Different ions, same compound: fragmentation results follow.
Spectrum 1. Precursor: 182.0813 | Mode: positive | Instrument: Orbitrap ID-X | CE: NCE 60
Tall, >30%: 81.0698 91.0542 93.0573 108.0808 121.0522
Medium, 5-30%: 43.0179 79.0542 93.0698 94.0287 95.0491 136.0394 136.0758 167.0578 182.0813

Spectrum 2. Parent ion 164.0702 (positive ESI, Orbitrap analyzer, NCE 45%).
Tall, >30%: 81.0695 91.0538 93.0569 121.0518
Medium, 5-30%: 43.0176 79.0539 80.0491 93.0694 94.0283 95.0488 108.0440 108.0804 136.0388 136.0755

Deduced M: 181.0740 from 182.0813 as [M+H]+, 181.0735 from 164.0702 as [M+H-H2O]+.
From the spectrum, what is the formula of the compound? C9H11NO3. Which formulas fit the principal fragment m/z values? from the [M+H-H2O]+ precursor, 136.0388 C7H6NO2+; 121.0518 C7H7NO+; 108.0804 C7H10N+; 94.0283 C5H4NO+; 93.0569 C6H7N+. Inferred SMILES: CC(C)c1ccc(C(=O)O)c(=O)[nH]1.
